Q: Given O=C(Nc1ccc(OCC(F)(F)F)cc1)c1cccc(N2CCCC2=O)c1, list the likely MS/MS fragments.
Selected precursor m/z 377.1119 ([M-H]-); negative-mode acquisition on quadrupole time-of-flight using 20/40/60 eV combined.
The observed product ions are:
78.035 40 C5H4N-
106.030 87 C6H4NO-
134.025 707 C7H4NO2-
294.101 999 C17H14N2O3-
337.101 44 C19H14FN2O3-
377.112 553 C19H16F3N2O3-
Ion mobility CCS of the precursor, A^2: 197.5
